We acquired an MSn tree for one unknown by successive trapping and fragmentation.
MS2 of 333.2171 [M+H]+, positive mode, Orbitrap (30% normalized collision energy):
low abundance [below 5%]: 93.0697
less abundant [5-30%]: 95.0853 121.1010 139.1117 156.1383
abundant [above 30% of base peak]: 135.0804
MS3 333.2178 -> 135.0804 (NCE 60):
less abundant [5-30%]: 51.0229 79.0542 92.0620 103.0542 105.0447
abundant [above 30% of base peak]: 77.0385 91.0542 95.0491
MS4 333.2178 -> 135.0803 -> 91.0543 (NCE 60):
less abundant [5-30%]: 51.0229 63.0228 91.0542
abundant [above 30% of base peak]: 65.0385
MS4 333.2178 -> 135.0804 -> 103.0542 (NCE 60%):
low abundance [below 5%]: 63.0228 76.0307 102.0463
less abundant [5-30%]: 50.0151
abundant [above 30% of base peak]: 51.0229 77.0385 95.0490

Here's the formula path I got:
C19H29N2O3+ -(C10H18N2O2)-> C9H11O+ -(C2H4O)-> C7H7+
C19H29N2O3+ -(C10H18N2O2)-> C9H11O+ -(CH4O)-> C8H7+
{"formula": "C19H28N2O3", "smiles": "COc1cc(CNC(=O)NC2CCCC23CCOCC3)ccc1C"}
